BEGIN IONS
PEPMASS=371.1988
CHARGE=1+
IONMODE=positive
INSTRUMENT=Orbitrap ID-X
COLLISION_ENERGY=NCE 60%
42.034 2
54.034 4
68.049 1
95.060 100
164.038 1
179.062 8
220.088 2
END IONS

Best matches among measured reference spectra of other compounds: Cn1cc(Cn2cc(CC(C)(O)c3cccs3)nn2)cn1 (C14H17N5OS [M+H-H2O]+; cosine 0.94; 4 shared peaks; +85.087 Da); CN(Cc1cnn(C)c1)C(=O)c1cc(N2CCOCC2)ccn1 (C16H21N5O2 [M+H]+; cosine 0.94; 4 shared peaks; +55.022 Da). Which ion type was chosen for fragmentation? [M+H]+. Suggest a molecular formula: C19H23FN6O. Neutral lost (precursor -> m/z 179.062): C10H16N4. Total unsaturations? 11. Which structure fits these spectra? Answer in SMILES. c12ncnc(N3CCCN(Cc4cnn(C)c4)CC3)c1ccc(OC)c2F.
